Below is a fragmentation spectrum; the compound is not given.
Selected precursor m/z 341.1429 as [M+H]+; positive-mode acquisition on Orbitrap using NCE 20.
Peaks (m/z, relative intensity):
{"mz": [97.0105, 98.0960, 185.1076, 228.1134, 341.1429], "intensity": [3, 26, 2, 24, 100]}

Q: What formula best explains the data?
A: C18H20N4OS
Q: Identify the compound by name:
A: 1-{2-[4-(1-methyl-1H-pyrazol-5-yl)phenyl]ethyl}-3-[(thiophen-2-yl)methyl]urea
Q: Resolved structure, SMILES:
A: c1(-c2ccnn2C)ccc(CCNC(=O)NCc2cccs2)cc1
